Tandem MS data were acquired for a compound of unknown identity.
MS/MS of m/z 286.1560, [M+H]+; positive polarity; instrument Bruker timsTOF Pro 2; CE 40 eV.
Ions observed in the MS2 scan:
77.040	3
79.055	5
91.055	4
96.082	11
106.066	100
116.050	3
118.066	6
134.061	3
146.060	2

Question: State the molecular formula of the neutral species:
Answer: C16H19N3O2
Question: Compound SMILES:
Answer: CCC(C#N)(CC)C(=O)N1CC(=O)Nc2ccccc2C1
